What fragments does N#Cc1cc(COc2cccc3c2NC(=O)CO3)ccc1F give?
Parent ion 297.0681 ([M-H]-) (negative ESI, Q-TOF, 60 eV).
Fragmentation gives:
1) x = 90.035 intensity = 35.4
2) x = 91.019 intensity = 21.0
3) x = 106.006 intensity = 9.8
4) x = 118.030 intensity = 31.9
5) x = 134.024 intensity = 100.0
6) x = 162.019 intensity = 83.1
